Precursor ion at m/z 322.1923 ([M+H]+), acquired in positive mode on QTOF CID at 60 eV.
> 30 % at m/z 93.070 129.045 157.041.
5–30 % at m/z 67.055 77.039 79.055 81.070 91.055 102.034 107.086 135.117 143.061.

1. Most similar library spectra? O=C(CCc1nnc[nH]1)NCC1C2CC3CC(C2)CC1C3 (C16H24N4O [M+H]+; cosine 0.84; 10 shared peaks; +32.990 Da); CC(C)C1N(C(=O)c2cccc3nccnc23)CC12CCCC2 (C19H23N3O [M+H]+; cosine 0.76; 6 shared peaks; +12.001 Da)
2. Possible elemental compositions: C17H24FN3O2 (-0.7 ppm), C20H23N3O (+2.8 ppm), C14H25F2N3O3 (-4.3 ppm), C16H29ClFNO2 (-6.4 ppm), C15H23F4N3 (+6.9 ppm); 16 CHNOPSFCl formulas within 10 ppm
3. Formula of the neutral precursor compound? C20H23N3O
4. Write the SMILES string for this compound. CN(C(=O)c1cccc2nccnc12)C1C2CC3CC(C2)CC1C3
